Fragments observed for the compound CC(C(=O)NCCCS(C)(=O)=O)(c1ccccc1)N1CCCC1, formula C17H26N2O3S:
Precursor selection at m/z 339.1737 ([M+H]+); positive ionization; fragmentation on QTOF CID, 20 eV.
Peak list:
72.081 = 424
103.054 = 67
131.049 = 73
174.128 = 318
240.105 = 166
268.101 = 847
270.099 = 69
339.174 = 1000
